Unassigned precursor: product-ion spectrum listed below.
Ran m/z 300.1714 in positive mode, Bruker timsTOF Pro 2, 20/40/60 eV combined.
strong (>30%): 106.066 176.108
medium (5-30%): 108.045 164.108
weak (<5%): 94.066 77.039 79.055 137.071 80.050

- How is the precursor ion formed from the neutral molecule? [M+H]+
- Top-ranked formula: C17H21N3O2
- Substance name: 1-methyl-N-{[4-(2-methylpropanamido)phenyl]methyl}-1H-pyrrole-2-carboxamide
- Structure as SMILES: CC(C)C(=O)Nc1ccc(CNC(=O)c2cccn2C)cc1
